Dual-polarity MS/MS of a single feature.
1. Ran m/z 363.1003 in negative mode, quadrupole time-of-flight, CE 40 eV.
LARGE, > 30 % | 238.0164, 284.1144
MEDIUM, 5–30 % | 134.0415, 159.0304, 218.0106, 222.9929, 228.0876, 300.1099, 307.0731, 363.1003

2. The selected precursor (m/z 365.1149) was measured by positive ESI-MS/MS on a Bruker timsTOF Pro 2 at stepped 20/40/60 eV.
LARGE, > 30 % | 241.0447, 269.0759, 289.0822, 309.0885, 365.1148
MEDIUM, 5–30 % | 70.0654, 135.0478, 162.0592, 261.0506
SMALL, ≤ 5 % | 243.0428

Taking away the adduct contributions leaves 364.1076 from 363.1003 as [M-H]-; 364.1076 from 365.1149 as [M+H]+.
formula	C15H19F3N2O3S
fragments	from the [M+H]+ precursor, 309.0885 C12H16F3N2O2S+, 289.0822 C12H15F2N2O2S+, 269.0759 C12H14FN2O2S+, 261.0506 C10H11F2N2O2S+, 70.0654 C4H8N+
smiles	CCC(=O)N1CCC(Nc2ccc(S(C)(=O)=O)cc2C(F)(F)F)C1
